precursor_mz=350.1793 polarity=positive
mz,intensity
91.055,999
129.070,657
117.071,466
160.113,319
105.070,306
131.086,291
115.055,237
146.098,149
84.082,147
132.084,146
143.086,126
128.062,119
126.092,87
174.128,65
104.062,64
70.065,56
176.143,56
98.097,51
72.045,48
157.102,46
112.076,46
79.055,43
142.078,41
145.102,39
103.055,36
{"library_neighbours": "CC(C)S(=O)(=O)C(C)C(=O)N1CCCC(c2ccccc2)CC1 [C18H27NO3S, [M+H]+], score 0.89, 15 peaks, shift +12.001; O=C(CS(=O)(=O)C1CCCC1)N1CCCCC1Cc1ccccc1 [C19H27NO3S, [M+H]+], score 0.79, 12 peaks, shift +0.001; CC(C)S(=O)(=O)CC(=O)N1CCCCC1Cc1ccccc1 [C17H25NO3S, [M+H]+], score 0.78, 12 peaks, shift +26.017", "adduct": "[M+H]+", "neutral_mass": "349.1712", "candidate_formulas": "C16H28FNO4S (-0.8 ppm), C19H27NO3S (+2.5 ppm), C10H24N9O3P (-5.6 ppm), C14H25F2N5OS (-7.9 ppm), C16H29ClFN3S (-9.9 ppm); 39 CHNOPSFCl formulas within 10 ppm", "formula": "C19H27NO3S", "fragments": "129.070 C10H9+; 117.071 C9H9+; 91.055 C7H7+", "smiles": "O=C(CS(=O)(=O)C1CCCC1)N1CCCC(c2ccccc2)CC1", "name": "2-(cyclopentanesulfonyl)-1-(4-phenylazepan-1-yl)ethan-1-one", "instrument": "Bruker timsTOF Pro 2", "collision_energy": "60 eV", "ccs": "180.1"}
